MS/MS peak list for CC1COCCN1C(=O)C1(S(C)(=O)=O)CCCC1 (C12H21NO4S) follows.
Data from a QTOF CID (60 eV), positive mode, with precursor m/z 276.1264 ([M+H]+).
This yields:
67.055,8.9  81.058,12.2  85.065,66.2  95.050,65.0  100.076,16.3  102.092,9.8  111.069,100.0  138.091,37.2
